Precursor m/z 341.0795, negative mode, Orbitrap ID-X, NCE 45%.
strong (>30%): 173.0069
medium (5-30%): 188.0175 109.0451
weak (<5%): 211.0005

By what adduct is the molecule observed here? [M-H]-. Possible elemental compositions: C15H19FN2O2S2 (-1.2 ppm), C11H16F2N2O8 (-2.0 ppm), C13H20ClFO7 (-4.0 ppm), C12H20F2N2O3S2 (-4.6 ppm); 51 CHNOPSFCl formulas within 5 ppm. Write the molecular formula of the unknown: C15H19FN2O2S2. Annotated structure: Cc1cc(S(=O)(=O)NCC(c2ccsc2)N(C)C)ccc1F.
